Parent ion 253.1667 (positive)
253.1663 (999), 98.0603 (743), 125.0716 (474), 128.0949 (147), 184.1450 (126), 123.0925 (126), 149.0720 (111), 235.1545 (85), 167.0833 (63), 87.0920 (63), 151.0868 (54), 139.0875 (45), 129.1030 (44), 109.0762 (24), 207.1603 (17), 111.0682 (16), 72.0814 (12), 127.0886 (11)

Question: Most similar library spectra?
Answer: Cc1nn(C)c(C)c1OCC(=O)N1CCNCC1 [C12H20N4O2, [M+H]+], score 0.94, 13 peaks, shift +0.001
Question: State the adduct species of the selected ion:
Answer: [M+H]+
Question: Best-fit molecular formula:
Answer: C12H20N4O2
Question: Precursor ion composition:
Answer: C12H21N4O2+
Question: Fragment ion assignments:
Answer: 128.0949 C6H12N2O+; 125.0716 C6H9N2O+; 98.0603 C5H8NO+
Question: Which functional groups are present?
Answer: amide; primary amine; pyrrolidine; pyrazole
Question: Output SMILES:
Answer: Cc1nn(C)c(C)c1OCC(=O)N1CCC(N)C1
Question: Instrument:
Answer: Bruker timsTOF Pro 2
Question: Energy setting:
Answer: 20 eV
Question: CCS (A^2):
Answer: 160.0
